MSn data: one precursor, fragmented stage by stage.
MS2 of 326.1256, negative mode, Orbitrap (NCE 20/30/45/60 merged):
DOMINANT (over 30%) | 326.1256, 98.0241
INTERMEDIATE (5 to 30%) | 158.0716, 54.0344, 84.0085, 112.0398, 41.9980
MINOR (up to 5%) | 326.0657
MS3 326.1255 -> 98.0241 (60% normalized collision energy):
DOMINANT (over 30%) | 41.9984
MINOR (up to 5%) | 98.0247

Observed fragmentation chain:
C16H16N5O3- -(C12H12N4O)-> C4H4NO2-
adduct: [M-H]-
formula: C16H17N5O3
smiles: Cn1nc(-c2cccnc2)cc1CNC(=O)CN1C(=O)CCC1=O
